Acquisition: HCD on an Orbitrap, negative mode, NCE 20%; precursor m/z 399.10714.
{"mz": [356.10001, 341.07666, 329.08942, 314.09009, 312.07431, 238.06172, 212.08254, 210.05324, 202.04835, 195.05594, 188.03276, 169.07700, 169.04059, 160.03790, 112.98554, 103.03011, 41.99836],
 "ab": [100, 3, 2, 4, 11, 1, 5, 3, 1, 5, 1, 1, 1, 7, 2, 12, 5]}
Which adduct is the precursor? [M-H]-. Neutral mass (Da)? 400.1147. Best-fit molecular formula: C20H15F3N4O2. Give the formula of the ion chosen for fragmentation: C20H14F3N4O2-. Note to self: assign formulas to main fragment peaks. 356.10001 C19H13F3N3O-; 314.09009 C17H11F3N3-; 312.07431 C17H9F3N3-; 212.08254 C12H10N3O-; 195.05594 C12H7N2O-; 160.03790 C7H5F3N-; 103.03011 C6H3N2-; 41.99836 CNO-. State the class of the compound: Benzene and substituted derivatives / Trifluoromethylbenzenes. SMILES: CC(=O)C1=C(C)N(c2cccc(C(F)(F)F)c2)C(=O)NC1c1ccc(C#N)nc1.
